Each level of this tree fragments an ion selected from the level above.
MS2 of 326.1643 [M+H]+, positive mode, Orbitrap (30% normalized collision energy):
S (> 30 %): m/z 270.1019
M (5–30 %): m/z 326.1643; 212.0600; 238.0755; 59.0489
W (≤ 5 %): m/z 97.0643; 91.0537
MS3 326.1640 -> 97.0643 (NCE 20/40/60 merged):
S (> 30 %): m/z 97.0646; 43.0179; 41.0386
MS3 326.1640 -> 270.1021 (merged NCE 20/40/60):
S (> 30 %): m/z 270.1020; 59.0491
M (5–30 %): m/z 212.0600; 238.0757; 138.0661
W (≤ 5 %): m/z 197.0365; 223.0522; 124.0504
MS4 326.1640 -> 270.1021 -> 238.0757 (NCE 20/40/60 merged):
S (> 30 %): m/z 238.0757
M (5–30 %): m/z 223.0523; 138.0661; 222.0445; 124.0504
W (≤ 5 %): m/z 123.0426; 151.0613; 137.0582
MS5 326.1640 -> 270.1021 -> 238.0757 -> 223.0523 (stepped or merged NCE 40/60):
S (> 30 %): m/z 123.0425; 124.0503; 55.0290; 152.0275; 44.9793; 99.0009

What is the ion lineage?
C14H24N5O2S+ -(C4H8)-> C10H16N5O2S+ -(CH4O)-> C9H12N5OS+ -(CH3)-> C8H9N5OS+
FORMULA	C14H23N5O2S
SMILES	CCC(C)Sc1nnc(-c2cn(C)nc2OC)n1CCOC
